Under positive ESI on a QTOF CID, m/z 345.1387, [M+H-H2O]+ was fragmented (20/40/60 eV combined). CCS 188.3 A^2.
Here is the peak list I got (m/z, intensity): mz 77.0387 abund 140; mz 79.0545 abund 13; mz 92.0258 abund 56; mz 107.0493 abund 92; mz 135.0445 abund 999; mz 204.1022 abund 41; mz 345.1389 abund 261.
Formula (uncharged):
C17H22N4O3S
Compound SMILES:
CCOc1ccc(NC(=O)CSc2nc(C)cc(N)n2)cc1OCC
